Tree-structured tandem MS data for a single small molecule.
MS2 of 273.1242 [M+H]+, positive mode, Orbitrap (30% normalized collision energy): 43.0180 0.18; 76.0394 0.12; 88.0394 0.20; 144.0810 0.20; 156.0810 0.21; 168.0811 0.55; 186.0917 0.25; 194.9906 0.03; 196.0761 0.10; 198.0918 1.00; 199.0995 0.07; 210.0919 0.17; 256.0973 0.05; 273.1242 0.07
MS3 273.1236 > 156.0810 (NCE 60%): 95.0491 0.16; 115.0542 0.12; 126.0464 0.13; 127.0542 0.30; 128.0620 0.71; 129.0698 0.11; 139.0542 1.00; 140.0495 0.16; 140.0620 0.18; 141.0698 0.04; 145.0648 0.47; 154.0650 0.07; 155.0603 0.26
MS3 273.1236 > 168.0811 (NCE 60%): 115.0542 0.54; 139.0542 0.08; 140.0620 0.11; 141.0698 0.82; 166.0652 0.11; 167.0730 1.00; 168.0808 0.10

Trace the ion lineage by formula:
C15H17N2O3+ -(C4H7NO3)-> C11H10N+
C15H17N2O3+ -(C3H7NO3)-> C12H10N+
formula	C15H16N2O3
name	L-ANAP
smiles	CC(=O)c1ccc2cc(NCC(N)C(=O)O)ccc2c1
